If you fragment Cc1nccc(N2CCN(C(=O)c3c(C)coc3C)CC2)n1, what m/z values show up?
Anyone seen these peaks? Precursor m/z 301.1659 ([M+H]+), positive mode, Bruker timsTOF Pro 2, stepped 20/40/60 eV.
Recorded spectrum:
95.058 2
121.065 2
123.044 72 [C7H7O2+]
136.087 6 [C7H10N3+]
149.060 3 [C9H9O2+]
179.130 5 [C9H15N4+]
192.103 20 [C11H14NO2+]
301.167 100 [C16H21N4O2+]
Collision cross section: 176.1
